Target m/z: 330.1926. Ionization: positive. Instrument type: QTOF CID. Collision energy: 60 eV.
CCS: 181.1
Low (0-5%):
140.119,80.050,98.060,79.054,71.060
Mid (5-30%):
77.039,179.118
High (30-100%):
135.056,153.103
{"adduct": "[M+H]+", "formula": "C17H23N5O2", "precursor_ion": "C17H24N5O2+", "name": "(2S,3S)-1-{1H,4H,5H,6H-cyclopenta[c]pyrazole-3-carbonyl}-3-(5-ethyl-1,3,4-oxadiazol-2-yl)-2-methylpiperidine", "smiles": "CCc1nnc(C2CCCN(C(=O)c3n[nH]c4c3CCC4)C2C)o1"}
